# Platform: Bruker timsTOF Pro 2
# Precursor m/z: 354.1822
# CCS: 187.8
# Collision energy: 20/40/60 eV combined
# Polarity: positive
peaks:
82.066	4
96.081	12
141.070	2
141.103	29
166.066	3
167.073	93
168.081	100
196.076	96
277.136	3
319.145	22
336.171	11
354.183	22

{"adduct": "[M+H]+", "fragments": "319.145 C20H19N2O2+, 196.076 C13H10NO+, 168.081 C12H10N+, 167.073 C12H9N+, 141.103 C7H13N2O+", "formula": "C20H23N3O3", "name": "2-{3-hydroxy-1-[3-(phenylamino)benzoyl]piperidin-3-yl}acetamide", "smiles": "NC(=O)CC1(O)CCCN(C(=O)c2cccc(Nc3ccccc3)c2)C1"}
